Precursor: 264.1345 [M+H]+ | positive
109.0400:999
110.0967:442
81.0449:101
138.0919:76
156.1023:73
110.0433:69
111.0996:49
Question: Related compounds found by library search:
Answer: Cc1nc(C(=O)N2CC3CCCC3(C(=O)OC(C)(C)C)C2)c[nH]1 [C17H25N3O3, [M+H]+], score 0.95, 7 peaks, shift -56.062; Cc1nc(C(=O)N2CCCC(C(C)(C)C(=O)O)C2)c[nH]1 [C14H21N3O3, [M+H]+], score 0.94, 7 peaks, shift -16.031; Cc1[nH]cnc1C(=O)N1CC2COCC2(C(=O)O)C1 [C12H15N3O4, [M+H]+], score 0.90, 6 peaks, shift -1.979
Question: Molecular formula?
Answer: C13H17N3O3
Question: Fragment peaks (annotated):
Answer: 156.1023 C8H14NO2+; 138.0919 C8H12NO+; 110.0967 C7H12N+; 109.0400 C5H5N2O+; 81.0449 C4H5N2+
Question: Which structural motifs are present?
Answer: carboxylic acid, amide, pyrrolidine, imidazole
Question: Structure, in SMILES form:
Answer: Cc1nc(C(=O)N2CCC3(C(=O)O)CCCC23)c[nH]1
Question: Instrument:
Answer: Bruker timsTOF Pro 2
Question: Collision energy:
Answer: 40 eV
Question: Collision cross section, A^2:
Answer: 159.8
